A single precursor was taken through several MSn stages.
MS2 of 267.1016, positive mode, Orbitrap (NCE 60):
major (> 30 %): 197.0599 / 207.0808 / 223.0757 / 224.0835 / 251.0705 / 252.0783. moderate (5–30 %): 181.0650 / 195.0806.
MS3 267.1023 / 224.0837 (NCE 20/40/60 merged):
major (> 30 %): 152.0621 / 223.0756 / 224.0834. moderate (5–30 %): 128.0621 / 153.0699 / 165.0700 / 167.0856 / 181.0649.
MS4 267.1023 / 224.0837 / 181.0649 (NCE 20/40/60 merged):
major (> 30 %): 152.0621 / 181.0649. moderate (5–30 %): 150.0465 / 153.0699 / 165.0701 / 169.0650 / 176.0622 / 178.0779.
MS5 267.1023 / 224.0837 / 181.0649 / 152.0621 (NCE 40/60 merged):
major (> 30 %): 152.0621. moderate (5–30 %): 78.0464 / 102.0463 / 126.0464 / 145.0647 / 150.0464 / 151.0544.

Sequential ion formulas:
C17H15O3+, minus C2H3O gives C15H12O2+, minus C2H3O gives C13H9O+, minus CHO gives C12H8+
Adduct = [M]+
Formula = C17H15O3+
Class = Flavonoids / O-methylated flavonoids
Np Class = Shikimates and Phenylpropanoids > Flavonoids > Flavones
Smiles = COc1c(C)c(O)cc2[o+]c(-c3ccccc3)ccc12
Name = Dracorhodin
